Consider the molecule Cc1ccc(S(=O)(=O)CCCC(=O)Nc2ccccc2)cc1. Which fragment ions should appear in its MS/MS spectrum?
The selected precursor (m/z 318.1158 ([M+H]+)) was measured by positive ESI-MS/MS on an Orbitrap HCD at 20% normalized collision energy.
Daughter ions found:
94.065 : 5 / 155.016 : 4 / 161.096 : 2 / 197.063 : 64 / 225.058 : 100
243.068 : 100 / 318.113 : 4
